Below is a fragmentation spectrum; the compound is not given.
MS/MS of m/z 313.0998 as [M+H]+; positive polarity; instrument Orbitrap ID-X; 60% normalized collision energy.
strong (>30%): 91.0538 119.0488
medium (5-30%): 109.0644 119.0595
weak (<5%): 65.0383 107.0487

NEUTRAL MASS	312.0932
FORMULA	C17H16N2O2S
RDBE	11
SMILES	CCOc1ccc2nc(NC(=O)c3ccccc3C)sc2c1
